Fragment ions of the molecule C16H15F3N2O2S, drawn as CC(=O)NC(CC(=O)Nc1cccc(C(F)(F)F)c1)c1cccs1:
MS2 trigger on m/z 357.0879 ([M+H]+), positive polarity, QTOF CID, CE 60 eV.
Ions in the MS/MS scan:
# +++ [> 30 %]
109.0111 [C6H5S+] 111.0267 [C6H7S+] 112.0219 [C5H6NS+] 145.0263 [C7H4F3+] 160.0375 [C7H5F3N+] 172.0373 [C8H5F3N+]
# ++ [5–30 %]
67.0541 77.0387 [C6H5+] 85.0110 [C4H5S+] 137.0059 [C7H5OS+] 140.0310 [C7H4F2N+] 173.0350
